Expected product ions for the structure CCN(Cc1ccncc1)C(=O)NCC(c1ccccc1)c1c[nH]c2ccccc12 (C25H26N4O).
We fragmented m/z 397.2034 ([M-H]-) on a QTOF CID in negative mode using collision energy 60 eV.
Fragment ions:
strong (>30%): 128.0504 116.0501 77.0401 78.0346 205.0875 218.0981
medium (5-30%): 206.0994 204.0798 216.0788
CCS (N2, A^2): 198.4
